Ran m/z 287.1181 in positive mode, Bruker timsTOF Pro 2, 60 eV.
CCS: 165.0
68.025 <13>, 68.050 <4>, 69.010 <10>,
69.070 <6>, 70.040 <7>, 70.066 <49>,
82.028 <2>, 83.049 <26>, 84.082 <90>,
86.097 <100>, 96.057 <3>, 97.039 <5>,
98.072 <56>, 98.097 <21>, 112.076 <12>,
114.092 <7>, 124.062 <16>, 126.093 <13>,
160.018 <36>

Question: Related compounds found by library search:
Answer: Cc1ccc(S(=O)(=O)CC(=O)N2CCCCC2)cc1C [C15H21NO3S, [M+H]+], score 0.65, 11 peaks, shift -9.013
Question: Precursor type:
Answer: [M+H]+
Question: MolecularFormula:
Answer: C11H18N4O3S
Question: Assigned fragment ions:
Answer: 160.018 C4H6N3O2S+; 126.093 C7H12NO+; 98.097 C6H12N+; 98.072 C4H8N3+; 86.097 C5H12N+; 84.082 C5H10N+; 83.049 C5H7O+; 70.066 C4H8N+
Question: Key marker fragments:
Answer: 84.082 = tetrahydropyridinium (piperidine type)
Question: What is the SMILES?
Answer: CCc1nnc(S(=O)(=O)CC(=O)N2CCCCC2)[nH]1
